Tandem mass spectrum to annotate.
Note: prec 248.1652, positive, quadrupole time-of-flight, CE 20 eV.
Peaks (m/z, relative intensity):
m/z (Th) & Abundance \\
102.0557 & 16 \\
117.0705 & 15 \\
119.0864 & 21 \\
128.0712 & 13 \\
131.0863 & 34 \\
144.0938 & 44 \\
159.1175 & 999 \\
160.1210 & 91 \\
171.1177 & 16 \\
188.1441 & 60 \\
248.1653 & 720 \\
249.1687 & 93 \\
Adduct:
[M+H]+
Composition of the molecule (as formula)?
C15H21NO2
Proposed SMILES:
Cc1cccc(C2CCCN2CCC(=O)O)c1C
